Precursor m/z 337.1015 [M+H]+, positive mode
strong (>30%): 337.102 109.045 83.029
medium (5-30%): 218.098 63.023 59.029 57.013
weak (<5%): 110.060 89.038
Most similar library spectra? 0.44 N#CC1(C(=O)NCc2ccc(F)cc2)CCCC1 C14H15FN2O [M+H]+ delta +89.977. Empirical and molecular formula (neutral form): C16H17FN2O3S. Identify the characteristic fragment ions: 109.045 = fluorobenzyl. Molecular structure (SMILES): Cc1cc(OC2CN(S(=O)(=O)Cc3ccc(F)cc3)C2)ccn1. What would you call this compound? 4-({1-[(4-fluorophenyl)methanesulfonyl]azetidin-3-yl}oxy)-2-methylpyridine. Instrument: Orbitrap ID-X, MSn scans merged into one pseudo-MS2. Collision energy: merged NCE 20/30/40/60.
